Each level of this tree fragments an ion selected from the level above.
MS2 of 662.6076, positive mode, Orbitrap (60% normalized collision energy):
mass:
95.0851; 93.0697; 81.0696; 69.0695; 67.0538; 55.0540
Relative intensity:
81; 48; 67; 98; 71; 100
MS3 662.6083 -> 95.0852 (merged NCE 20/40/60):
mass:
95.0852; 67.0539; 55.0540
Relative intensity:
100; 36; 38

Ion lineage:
C42H80NO4+ -(C35H69NO4)-> C7H11+
Ionized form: [M]+. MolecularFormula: C42H80NO4+. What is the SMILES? CCCCCCCCC=CCCCCCCCC(=O)OCC(C[N+](C)(C)C)OC(=O)CCCCCCCC=CCCCCCCCC.
